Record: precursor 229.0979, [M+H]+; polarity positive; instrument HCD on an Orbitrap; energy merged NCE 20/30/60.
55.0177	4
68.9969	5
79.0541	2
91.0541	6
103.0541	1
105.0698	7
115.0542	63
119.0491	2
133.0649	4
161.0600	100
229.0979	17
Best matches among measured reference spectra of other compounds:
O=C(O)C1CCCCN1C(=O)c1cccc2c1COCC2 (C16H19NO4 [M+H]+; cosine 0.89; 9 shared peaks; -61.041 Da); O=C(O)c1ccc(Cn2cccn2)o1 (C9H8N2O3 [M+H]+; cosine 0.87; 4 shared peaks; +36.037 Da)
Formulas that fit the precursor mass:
C6H12N8S (+0.3 ppm), C8H15F3N2S (-0.8 ppm), C10H13FN2O3 (-1.7 ppm), C13H12N2O2 (+3.3 ppm), C11H17O3P (-4.0 ppm); 8 CHNOPSFCl formulas within 5 ppm
Composition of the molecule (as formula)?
C13H12N2O2
Label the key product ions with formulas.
161.0600 C10H9O2+, 115.0542 C9H7+, 105.0698 C8H9+, 91.0541 C7H7+, 68.9969 C3HO2+
Compound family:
Phenylpropanoids and polyketides > Cinnamic acids and derivatives > Cinnamic acids
Anyone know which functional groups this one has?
carboxylic acid, benzene ring, imidazole
2D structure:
O=C(O)C=Cc1ccc(Cn2ccnc2)cc1
Best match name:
ozagrel
